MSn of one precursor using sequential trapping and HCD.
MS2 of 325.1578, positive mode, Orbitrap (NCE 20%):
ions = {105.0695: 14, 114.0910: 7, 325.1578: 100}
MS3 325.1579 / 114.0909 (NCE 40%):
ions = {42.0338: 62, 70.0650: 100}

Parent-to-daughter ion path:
C16H25N2O3S+, minus C10H13NO2S gives C6H12NO+
Question: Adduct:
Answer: [M+H]+
Question: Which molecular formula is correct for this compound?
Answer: C16H24N2O3S
Question: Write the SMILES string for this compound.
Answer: O=S(=O)(CCc1ccccc1)NC1CN(C2CCOCC2)C1
